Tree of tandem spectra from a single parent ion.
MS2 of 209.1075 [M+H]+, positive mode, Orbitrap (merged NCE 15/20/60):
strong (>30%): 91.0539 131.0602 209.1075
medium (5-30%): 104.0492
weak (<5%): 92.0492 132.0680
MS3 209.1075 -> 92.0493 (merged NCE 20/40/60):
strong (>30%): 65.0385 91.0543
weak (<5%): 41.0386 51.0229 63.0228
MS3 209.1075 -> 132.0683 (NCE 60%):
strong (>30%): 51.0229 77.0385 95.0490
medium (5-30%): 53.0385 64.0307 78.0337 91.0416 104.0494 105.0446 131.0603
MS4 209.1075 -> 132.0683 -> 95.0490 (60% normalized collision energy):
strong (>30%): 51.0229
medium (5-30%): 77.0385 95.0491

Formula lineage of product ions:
C14H13N2+ -(C6H5)-> C8H8N2+
Composition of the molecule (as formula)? C14H12N2. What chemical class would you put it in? Organoheterocyclic compounds / Benzimidazoles. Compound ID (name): Bendazol. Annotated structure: c12ccccc1[nH]c(Cc1ccccc1)n2.
